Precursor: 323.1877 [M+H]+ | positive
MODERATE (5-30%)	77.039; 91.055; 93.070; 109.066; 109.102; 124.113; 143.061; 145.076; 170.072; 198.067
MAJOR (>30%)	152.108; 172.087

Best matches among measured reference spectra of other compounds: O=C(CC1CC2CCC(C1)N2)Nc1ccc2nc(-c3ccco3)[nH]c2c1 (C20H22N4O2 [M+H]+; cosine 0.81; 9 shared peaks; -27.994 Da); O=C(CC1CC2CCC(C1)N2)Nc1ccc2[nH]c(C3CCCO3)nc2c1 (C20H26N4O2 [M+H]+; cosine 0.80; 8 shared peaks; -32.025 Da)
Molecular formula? C19H22N4O
Fragment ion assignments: 172.087 C10H10N3+, 170.072 C10H8N3+, 152.108 C9H14NO+, 109.102 C8H13+, 93.070 C7H9+
Anything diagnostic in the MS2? 77.039 = phenyl
Sum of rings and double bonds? 11
What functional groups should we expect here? amide, secondary amine, benzene ring, piperidine, pyrrolidine, pyrimidine
Suggested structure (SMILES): O=C(CC1CC2CCC(C1)N2)Nc1cnc(-c2ccccc2)nc1
Putative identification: 2-{8-azabicyclo[3.2.1]octan-3-yl}-N-(2-phenylpyrimidin-5-yl)acetamide
MS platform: Bruker timsTOF Pro 2
Which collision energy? 40 eV
Collision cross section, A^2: 191.9
